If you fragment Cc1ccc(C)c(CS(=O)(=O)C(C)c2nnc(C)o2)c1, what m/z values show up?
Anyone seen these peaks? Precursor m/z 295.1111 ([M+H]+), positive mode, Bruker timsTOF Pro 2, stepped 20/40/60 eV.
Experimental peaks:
       m/z Intensität  Zuordnung
================================
   77.0388         39      C6H5+
   79.0539         25
   91.0543        201      C7H7+
  103.0533         38      C8H7+
  104.0618         42      C8H8+
  111.0557         40   C5H7N2O+
  115.0544         21
  117.0699         96      C9H9+
  118.0774        100     C9H10+
  119.0861        999     C9H11+
  201.1023        109
  230.1409         36
  231.1500        153
CCS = 159.0
